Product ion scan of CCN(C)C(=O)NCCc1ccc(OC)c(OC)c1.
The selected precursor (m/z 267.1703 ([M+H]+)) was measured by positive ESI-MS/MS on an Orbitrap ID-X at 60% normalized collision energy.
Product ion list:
58.0287 100 C2H4NO+
86.0599 12 C4H8NO+
60.0807 8 C3H10N+
150.0676 7 C9H10O2+
135.0441 4 C8H7O2+
105.0698 4 C8H9+
79.0541 4 C6H7+
134.0726 4 C9H10O+
103.0541 3 C8H7+
165.0911 2 C10H13O2+
107.0490 2 C7H7O+
121.0647 2 C8H9O+
